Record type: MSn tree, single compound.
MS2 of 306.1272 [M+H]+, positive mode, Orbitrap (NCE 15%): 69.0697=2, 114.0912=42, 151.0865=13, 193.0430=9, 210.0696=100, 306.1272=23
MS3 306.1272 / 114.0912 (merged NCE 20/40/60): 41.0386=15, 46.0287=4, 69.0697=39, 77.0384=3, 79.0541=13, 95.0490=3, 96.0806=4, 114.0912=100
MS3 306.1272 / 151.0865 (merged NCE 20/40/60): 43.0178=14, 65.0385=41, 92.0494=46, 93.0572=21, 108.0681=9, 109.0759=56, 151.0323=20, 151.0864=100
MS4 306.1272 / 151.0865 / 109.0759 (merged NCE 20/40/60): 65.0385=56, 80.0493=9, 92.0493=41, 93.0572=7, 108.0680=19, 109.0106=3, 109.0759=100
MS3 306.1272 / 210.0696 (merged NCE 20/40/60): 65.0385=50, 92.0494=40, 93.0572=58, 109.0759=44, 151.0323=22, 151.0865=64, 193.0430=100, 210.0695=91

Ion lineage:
C15H20N3O2S+, minus C9H8N2OS gives C6H12NO+
C15H20N3O2S+, minus C7H9NOS gives C8H11N2O+, minus C2H2O gives C6H9N2+
C15H20N3O2S+, minus C6H8O gives C9H12N3OS+
1. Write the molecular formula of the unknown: C15H19N3O2S
2. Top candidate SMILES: CC(=O)Nc1ccc(NC(=S)NC(=O)C2CCCC2)cc1
